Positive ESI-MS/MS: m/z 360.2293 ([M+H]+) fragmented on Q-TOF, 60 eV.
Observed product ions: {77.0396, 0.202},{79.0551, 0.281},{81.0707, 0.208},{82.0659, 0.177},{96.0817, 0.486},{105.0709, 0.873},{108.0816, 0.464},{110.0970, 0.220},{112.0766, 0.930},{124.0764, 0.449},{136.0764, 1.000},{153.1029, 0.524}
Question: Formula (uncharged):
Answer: C20H29N3O3
Question: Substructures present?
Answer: amide; alcohol; tertiary amine; benzene ring; piperidine
Question: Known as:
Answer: 2-[3-(carbamoylmethyl)-3-hydroxypiperidin-1-yl]-N-cyclopropyl-N-[(4-methylphenyl)methyl]acetamide
Question: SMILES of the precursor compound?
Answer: Cc1ccc(CN(C(=O)CN2CCCC(O)(CC(N)=O)C2)C2CC2)cc1
